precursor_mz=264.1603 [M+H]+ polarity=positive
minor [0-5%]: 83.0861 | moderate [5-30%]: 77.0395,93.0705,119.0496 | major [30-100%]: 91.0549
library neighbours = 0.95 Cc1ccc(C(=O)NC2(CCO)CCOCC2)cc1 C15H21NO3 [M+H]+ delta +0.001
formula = C15H21NO3
fragments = 119.0496 C8H7O+, 93.0705 C7H9+, 91.0549 C7H7+, 77.0395 C6H5+
smiles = Cc1cccc(C(=O)NC(C)(C)C(C)(C)C(=O)O)c1
name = 2,2,3-trimethyl-3-[(3-methylphenyl)formamido]butanoic acid
instrument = Bruker timsTOF Pro 2
collision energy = 60 eV
ccs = 161.1
